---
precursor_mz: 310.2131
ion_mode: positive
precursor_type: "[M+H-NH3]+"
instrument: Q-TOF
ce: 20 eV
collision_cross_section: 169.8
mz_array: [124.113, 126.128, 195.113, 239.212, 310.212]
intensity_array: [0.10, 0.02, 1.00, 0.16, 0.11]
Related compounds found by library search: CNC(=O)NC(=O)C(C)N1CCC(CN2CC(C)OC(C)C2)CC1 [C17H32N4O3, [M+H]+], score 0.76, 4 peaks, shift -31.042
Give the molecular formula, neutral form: C16H30N4O3
Structural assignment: CC1CN(CC2CCN(C(C)C(=O)NC(N)=O)CC2)CC(C)O1
